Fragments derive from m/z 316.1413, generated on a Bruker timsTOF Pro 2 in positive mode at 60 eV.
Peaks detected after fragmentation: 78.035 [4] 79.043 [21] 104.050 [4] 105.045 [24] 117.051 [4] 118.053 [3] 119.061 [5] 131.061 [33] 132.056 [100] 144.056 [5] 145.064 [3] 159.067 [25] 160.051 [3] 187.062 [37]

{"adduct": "[M+H]+", "formula": "C15H17N5O3", "smiles": "O=C(O)C1CCCN(C(=O)Nc2cnn(-c3ccncc3)c2)C1"}
